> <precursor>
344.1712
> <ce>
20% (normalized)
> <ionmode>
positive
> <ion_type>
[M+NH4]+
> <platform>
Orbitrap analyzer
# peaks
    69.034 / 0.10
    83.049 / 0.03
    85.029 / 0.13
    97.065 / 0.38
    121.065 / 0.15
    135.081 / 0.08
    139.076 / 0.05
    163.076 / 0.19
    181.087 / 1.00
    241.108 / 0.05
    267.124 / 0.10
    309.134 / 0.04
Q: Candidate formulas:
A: C13H22F3N2O2P (+0.8 ppm), C15H20F2N4S (-0.9 ppm), C13H23FO8 (-1.0 ppm), C9H20ClFN8O2 (-2.5 ppm), C16H22O7 (+2.5 ppm); 24 CHNOPSFCl formulas within 5 ppm
Q: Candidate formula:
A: C16H22O7
Q: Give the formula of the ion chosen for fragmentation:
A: C16H26NO7+
Q: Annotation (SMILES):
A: CC=CC(=O)OC1C=CC(O)C(OC(C)=O)CCC(=O)OC1C
